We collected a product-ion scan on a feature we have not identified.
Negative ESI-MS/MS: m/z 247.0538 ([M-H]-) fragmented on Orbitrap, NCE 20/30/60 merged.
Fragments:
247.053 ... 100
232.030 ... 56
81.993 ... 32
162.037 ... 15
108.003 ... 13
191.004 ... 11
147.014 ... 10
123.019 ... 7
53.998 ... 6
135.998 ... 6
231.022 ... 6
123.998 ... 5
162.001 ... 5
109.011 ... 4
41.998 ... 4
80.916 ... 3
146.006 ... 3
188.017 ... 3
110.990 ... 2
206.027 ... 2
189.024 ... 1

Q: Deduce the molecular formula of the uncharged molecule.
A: C12H12N2O2S
Q: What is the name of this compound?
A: Enoximone
Q: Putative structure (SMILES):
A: CSc1ccc(C(=O)c2[nH]c(=O)[nH]c2C)cc1
